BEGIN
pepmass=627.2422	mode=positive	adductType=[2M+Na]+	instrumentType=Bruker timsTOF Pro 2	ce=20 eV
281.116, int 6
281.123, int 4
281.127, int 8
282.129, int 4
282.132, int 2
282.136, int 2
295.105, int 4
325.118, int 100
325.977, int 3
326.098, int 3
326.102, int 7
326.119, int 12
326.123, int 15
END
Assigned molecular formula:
C16H18N2O4
What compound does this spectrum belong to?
4-(2-methylpropyl)-1,5-dioxo-1H,2H,3H,3aH,4H,5H-pyrrolo[1,2-a]quinazoline-3a-carboxylic acid
Deduced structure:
CC(C)CN1C(=O)c2ccccc2N2C(=O)CCC12C(=O)O
